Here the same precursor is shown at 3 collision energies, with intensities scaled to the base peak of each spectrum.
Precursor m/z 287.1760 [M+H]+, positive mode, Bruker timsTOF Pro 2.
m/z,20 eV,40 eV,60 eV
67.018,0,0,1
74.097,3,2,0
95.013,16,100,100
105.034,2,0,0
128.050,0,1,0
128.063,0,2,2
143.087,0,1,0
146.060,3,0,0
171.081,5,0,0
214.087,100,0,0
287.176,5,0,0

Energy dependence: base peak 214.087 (C13H12NO2+) at low CE -> 95.013 (C5H3O2+) at high CE.
Q: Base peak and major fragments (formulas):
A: 214.087 C13H12NO2+, 95.013 C5H3O2+
Q: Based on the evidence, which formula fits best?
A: C17H22N2O2
Q: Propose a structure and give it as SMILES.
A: CCN(CC)C(CNC(=O)c1ccco1)c1ccccc1
